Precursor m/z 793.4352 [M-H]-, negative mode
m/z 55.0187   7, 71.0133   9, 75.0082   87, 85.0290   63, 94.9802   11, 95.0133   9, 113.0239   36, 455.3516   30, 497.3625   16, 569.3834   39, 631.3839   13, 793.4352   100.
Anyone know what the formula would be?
C42H66O14
Are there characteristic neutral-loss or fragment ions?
113.0239 = hexuronic-acid or hexose ring fragment
What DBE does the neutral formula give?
10
Compound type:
Terpene glycosides
Natural-product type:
Terpenoids / Triterpenoids
Structure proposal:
C12(C)CCC(OC3OC(C(=O)O)C(O)C(O)C3O)C(C)(C)C1CCC1(C)C2CC=C2C3CC(C)(C)CCC3(C(=O)OC3OC(CO)C(O)C(O)C3O)CCC21C
Which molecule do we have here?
Wedelin
Instrument:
Orbitrap ID-X, MSn scans merged into one pseudo-MS2
CE:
stepped or merged NCE 20/40/45/60
